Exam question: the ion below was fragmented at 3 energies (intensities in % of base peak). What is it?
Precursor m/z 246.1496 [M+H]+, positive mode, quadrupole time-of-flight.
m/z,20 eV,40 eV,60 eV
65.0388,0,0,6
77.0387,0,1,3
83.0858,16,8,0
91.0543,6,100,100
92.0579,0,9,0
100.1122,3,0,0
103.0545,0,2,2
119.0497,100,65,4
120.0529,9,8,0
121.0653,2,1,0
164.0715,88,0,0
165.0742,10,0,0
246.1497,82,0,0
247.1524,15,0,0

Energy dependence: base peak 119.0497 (C8H7O+) at low CE -> 91.0543 (C7H7+) at high CE.
Fragments	164.0715 C9H10NO2+; 119.0497 C8H7O+; 91.0543 C7H7+; 83.0858 C6H11+
Formula	C15H19NO2
Smiles	O=C(NC1CCCCC1)C1Cc2ccccc2O1
